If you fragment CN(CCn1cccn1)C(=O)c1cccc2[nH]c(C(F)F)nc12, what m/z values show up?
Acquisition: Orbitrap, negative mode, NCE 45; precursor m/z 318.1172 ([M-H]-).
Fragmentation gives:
m/z (Th)  Height  Ion
67.030  100  C3H3N2-
194.071  3
204.057  5
224.063  5
230.073  12
250.079  11
318.117  2  C15H14F2N5O-
